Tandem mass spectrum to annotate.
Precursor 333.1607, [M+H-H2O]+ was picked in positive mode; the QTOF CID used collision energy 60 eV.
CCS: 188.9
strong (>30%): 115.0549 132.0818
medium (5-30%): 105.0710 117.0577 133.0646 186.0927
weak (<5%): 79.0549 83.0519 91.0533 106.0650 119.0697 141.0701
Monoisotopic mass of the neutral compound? 350.1630. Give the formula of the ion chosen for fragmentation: C21H21N2O2+. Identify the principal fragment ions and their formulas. 133.0646 C9H9O+, 132.0818 C9H10N+, 117.0577 C8H7N+, 115.0549 C9H7+, 105.0710 C8H9+. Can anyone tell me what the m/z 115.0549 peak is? C9H7+. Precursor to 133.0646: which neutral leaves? C12H12N2O. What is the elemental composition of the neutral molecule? C21H22N2O3. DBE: 12. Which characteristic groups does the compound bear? amide; lactam; alcohol; benzene ring. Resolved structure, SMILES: O=C(CCN1C(=O)CCc2ccccc21)NC1c2ccccc2CC1O.
